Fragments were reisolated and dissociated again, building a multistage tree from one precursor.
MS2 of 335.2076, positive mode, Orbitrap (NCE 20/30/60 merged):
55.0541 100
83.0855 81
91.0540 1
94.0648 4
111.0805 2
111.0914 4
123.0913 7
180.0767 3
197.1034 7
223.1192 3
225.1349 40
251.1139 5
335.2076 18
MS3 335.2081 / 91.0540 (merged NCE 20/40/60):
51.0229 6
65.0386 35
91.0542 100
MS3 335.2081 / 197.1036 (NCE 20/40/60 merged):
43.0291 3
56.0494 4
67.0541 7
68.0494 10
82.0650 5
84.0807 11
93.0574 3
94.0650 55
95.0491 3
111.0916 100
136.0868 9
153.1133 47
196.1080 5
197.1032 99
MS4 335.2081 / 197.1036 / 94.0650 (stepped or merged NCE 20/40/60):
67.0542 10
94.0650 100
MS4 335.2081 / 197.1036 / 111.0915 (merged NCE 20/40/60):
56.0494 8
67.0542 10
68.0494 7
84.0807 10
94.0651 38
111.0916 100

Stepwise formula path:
C17H27N4O3+, minus C10H20N4O3 gives C7H7+
C17H27N4O3+, minus C9H14O gives C8H13N4O2+, minus C2H5N3O2 gives C6H8N+
adduct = [M+H]+
formula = C17H26N4O3
smiles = C=CC(C)(CC)C(=O)N1CCC(c2nc(C(=O)OCC)n[nH]2)CC1
